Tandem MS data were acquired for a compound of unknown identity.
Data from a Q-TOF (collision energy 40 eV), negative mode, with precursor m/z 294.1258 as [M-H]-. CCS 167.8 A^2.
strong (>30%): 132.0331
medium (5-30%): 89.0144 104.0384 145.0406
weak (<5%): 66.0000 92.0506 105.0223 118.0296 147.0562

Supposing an [M-H]- ion, M works out to 294.1258 + 1.0073 = 295.1331 Da.
22 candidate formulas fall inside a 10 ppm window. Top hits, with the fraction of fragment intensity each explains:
C14H18FN3O3 -0.5 ppm, 100%
C17H17N3O2 +3.4 ppm, 99%
C12H18ClN7 +6.3 ppm, 100%
Equal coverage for C17H17N3O2 and C12H18ClN7 in the MS/MS; the formula we report is C17H17N3O2 (+3.4 ppm, RDBE 11).
Reading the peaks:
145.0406 C8H5N2O-, loss of C9H11NO
132.0331 C7H4N2O-, loss of C10H12NO
118.0296 C7H4NO-, loss of C10H12N2O
105.0223 C6H3NO-, loss of C11H13N2O
104.0384 C6H4N2-, loss of C11H12NO2
89.0144 C5HN2-, loss of C12H15NO2
Annotated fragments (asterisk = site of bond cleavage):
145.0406 *Cn1ccc(C)c(C#N)c1=O
132.0331 *n1ccc(C)c(C#N)c1=O
118.0296 *Cn1ccc(C)c(*)c1=O
105.0223 *c1c(C)ccn(*)c1=O
The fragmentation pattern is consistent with Cc1cccc(CNC(=O)Cn2ccc(C)c(C#N)c2=O)c1, formula C17H17N3O2.
